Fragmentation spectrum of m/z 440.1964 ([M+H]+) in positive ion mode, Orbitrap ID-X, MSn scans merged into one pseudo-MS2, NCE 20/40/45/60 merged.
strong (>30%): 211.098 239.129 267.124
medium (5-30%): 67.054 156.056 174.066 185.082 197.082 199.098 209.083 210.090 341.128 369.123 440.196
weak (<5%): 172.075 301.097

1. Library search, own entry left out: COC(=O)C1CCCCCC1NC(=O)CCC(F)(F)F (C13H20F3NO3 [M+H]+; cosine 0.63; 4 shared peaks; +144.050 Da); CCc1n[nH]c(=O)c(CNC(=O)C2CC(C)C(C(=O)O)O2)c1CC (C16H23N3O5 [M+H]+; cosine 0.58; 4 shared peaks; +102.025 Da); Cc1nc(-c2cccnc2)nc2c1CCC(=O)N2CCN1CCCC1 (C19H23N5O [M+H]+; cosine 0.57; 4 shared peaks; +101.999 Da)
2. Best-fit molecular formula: C22H26ClN7O
3. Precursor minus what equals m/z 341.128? C5H9NO
4. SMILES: O=C(C1CCCN(c2ccc3[nH]c(C4(n5cc(Cl)cn5)CC4)nc3n2)C1)N1CCCC1
